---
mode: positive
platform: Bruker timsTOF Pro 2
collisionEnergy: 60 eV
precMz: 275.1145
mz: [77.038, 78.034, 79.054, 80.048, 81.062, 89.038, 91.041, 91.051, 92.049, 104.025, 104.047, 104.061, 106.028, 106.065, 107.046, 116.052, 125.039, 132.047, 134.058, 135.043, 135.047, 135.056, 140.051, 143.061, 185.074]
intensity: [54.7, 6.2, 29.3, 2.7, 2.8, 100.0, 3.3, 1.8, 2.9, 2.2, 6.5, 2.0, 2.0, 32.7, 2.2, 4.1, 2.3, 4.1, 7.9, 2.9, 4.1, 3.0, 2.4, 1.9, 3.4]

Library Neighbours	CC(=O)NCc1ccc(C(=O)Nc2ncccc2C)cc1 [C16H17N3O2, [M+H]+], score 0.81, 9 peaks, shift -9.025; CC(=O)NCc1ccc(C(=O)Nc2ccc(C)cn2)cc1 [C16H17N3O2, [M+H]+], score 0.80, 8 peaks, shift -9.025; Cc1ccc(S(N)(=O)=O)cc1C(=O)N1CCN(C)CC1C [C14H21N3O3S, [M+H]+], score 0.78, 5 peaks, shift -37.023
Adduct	[M+H]+
Neutral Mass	274.1066
Formula	C13H14N4O3
Groups	amide, urea, benzene ring
Smiles	NC(=O)c1cccc(CNC(=O)Nc2cc(C)on2)c1
